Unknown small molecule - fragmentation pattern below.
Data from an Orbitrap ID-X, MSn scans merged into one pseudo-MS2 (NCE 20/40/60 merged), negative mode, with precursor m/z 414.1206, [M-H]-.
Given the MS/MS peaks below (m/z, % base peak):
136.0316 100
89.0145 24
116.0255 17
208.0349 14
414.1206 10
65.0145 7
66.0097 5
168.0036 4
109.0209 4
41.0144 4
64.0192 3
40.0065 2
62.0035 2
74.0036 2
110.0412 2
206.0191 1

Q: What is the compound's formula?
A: C20H19F2N5OS
Q: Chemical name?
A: 5-FLUORO-N-{5-[4-(4-FLUOROPHENYL)PIPERAZINE-1-CARBONYL]-4-METHYL-1,3-THIAZOL-2-YL}PYRIDIN-2-AMINE
Q: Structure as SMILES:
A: c1cc(Nc2nc(C)c(C(=O)N3CCN(c4ccc(F)cc4)CC3)s2)ncc1F
